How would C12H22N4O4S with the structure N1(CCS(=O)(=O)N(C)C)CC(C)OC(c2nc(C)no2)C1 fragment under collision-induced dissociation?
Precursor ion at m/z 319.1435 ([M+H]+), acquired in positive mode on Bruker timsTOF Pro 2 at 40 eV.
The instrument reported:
strong (>30%): 98.0970 112.0762 126.0916 196.1083
medium (5-30%): 69.0453 83.0245 84.0812 108.0814 111.0559 210.1243
weak (<5%): 70.0658 82.0657 83.0611 84.0451 86.0605 96.0809 98.0607 138.1031
